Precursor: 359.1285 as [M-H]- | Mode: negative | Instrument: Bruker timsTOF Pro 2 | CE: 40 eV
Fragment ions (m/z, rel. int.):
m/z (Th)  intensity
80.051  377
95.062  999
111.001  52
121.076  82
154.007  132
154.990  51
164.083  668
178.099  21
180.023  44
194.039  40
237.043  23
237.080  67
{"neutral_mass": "360.1353", "precursor_ion": "C18H20ClN4O2-", "formula": "C18H21ClN4O2", "rdbe": "10", "groups": "amide, benzene ring, pyrazole, aryl chloride", "smiles": "Cc1[nH]nc(C(=O)N2CCCN(C(=O)c3cccc(Cl)c3)CC2)c1C"}
